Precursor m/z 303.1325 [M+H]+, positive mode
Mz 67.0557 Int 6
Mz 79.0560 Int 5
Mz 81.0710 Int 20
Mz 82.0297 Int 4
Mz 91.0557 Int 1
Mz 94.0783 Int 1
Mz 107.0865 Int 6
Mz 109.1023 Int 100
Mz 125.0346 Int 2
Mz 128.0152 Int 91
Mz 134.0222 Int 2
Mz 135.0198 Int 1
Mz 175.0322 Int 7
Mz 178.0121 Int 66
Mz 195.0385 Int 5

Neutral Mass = 302.1242
Candidate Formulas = C12H22F3O3P (-2.1 ppm), C14H17F3N2O2 (+3.3 ppm), C19H20ClF (+4.9 ppm); 39 CHNOPSFCl formulas within 10 ppm
Formula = C14H17F3N2O2
Fragments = 178.0121 C6H3F3NO2+, 175.0322 C6H5F2N2O2+, 109.1023 C8H13+, 81.0710 C6H9+, 67.0557 C5H7+
Smiles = Cc1noc(C(F)(F)F)c1C(=O)NCC1(C2CC2)CCC1
Instrument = Bruker timsTOF Pro 2
Collision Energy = 40 eV
